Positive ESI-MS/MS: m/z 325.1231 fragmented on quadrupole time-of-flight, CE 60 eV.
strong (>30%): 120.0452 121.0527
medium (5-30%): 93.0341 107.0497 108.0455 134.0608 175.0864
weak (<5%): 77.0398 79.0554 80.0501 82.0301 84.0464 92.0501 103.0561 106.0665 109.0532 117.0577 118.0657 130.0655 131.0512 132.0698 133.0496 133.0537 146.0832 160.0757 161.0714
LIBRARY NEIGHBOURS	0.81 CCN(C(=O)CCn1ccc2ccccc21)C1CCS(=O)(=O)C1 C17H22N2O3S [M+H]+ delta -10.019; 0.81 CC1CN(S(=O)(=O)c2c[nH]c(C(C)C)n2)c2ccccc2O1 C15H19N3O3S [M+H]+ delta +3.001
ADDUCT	[M+H]+
NEUTRAL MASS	324.1144
FORMULA	C15H20N2O4S
SMILES	CCCOc1ccc(N(Cc2cc(C)no2)S(C)(=O)=O)cc1
